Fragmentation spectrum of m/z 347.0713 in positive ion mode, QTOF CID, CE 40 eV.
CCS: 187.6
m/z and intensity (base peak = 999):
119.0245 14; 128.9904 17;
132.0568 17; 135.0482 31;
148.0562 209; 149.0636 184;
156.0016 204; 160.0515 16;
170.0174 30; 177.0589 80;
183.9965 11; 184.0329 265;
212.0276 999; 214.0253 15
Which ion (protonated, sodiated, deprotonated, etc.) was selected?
[M+H]+
What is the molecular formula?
C16H12ClFN4O2
Molecular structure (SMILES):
N#Cc1c[nH]c(C(=O)NC2CC(=O)N(c3ccc(Cl)c(F)c3)C2)c1
